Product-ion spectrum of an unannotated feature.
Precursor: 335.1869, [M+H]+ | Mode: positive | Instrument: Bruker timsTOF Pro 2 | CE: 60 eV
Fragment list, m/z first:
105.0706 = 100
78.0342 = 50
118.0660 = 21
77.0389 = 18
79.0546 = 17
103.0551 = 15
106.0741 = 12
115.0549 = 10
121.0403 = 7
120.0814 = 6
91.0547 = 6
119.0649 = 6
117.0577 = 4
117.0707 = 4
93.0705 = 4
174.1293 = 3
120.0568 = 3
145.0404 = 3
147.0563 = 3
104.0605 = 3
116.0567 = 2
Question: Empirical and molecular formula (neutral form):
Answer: C20H22N4O
Question: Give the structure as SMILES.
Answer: O=c1cc(NCc2ccccc2CN2CCCC2)nc2ccccn12
